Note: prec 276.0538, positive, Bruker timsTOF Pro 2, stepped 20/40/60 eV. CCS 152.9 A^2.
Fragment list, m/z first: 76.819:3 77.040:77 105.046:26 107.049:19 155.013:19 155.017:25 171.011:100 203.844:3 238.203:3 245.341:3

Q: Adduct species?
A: [M+H]+
Q: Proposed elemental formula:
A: C10H13NO6S
Q: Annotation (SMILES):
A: COc1ccccc1S(=O)(=O)NC(CO)C(=O)O
Q: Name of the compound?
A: (2R)-3-hydroxy-2-(2-methoxybenzenesulfonamido)propanoic acid
